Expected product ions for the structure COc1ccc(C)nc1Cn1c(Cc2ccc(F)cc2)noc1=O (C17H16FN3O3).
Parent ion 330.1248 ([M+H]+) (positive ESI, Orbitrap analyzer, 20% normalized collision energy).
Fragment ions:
dominant, above 30% of base peak: 330.125 [C17H17FN3O3+] / 136.076 [C8H10NO+]. intermediate, 5-30%: 154.086 / 151.086 / 124.076 [C7H10NO+] / 106.065 [C7H8N+]. minor, below 5%: 109.045 [C7H6F+].
